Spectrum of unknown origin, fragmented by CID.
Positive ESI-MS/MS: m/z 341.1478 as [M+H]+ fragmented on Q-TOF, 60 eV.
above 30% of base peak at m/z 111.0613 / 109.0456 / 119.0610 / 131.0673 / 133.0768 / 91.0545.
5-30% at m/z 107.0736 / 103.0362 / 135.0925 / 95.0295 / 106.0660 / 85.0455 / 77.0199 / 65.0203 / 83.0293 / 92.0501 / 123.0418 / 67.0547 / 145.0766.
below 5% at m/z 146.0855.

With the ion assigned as [M+H]+, the free molecule has mass 341.1478 - 1.0073 = 340.1405.
There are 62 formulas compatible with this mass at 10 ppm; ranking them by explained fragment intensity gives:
C14H20F4N2O3 -1.4 ppm, 100%
C17H19F3N2O2 +1.9 ppm, 100%
C10H19F3N8S -0.1 ppm, 99%
On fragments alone C17H19F3N2O2 and C14H20F4N2O3 are a draw. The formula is C17H19F3N2O2 (+1.9 ppm, RDBE 8).
Peak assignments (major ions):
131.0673 C7H9F2+, loss of C10H11FN2O2
103.0362 C5H5F2+, loss of C12H15FN2O2
91.0545 C7H7+, loss of C10H13F3N2O2
85.0455 C5H6F+, loss of C12H14F2N2O2
77.0199 C3H3F2+, loss of C14H17FN2O2
The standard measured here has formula C17H19F3N2O2 and structure CN1C(=O)CN(C(=O)C2CCCC(C(F)(F)F)C2)c2ccccc21.
